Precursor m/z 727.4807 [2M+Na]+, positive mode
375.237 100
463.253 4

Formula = C18H32N4O3
Precursor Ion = C36H64N8NaO6+
Fragments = 375.237 C18H32N4NaO3+
Instrument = Bruker timsTOF Pro 2
Collision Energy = stepped 20/40/60 eV
